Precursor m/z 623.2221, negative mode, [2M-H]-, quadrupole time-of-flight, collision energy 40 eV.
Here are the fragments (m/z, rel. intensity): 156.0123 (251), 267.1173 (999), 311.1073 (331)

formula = C14H20N2O4S
rdbe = 6
smiles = NS(=O)(=O)c1ccc(N2CCCCCCC2)c(C(=O)O)c1
